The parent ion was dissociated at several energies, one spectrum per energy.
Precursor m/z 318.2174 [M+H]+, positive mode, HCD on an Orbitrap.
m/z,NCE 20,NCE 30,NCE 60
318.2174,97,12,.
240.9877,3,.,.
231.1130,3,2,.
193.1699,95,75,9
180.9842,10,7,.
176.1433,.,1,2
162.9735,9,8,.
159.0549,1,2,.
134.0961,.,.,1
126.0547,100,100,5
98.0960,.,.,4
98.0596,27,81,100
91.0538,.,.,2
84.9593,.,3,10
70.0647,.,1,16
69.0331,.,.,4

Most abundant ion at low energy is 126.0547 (C6H8NO2+); at high energy it is 98.0596 (C5H8NO+).
- Formula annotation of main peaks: 193.1699 C12H21N2+; 126.0547 C6H8NO2+; 98.0596 C5H8NO+; 70.0647 C4H8N+
- Write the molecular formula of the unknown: C18H27N3O2
- Suggested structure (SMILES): O=C1CCCN1CC(=O)N1N=C2CCCCC2C12CCCCC2
